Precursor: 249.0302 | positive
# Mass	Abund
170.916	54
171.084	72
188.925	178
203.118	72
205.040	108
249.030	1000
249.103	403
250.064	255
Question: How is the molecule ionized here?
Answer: [M+Na]+
Question: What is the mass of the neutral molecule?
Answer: 226.0412
Question: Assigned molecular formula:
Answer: C9H10N2O3S
Question: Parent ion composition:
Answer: C9H10N2NaO3S+
Question: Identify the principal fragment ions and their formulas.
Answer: 205.040 C8H10N2NaOS+
Question: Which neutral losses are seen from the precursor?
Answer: CO2 (carbon dioxide) to 205.040
Question: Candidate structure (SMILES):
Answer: O=C(O)Cc1csc(N2CCCC2=O)n1
Question: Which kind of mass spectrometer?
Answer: Orbitrap ID-X
Question: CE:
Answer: NCE 20
